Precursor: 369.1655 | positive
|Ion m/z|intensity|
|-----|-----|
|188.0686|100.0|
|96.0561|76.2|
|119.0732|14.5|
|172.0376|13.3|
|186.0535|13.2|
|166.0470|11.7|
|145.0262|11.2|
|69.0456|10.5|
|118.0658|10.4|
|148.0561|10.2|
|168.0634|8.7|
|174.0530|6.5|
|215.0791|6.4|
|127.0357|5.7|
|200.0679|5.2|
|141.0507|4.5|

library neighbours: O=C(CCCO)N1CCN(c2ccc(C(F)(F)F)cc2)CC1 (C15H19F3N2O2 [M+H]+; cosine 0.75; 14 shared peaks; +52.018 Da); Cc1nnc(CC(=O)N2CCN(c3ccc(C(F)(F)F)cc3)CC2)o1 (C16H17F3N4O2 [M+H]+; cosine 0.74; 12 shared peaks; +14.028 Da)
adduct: [M+H]+
formula: C16H19F3N6O
smiles: FC(F)(F)c1cccc(N2CCN(C(=O)NCc3ncn(C)n3)CC2)c1
instrument: Bruker timsTOF Pro 2
collision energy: 60 eV
ccs: 187.2
